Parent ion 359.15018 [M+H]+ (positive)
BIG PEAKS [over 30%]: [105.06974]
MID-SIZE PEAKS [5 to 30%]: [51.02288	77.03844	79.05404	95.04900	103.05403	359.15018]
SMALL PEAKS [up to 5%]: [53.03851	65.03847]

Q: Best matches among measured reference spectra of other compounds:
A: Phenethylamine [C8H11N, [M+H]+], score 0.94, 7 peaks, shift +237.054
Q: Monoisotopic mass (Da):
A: 358.1430
Q: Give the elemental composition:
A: C21H18N4O2
Q: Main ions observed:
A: 105.06974 C8H9+; 103.05403 C8H7+; 79.05404 C6H7+; 77.03844 C6H5+
Q: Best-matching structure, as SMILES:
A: Cc1ccccc1Cn1ccc(NC(=O)c2cc(-c3ccccc3)on2)n1
Q: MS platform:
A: Orbitrap ID-X, MSn scans merged into one pseudo-MS2
Q: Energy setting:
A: stepped or merged NCE 20/30/40/60
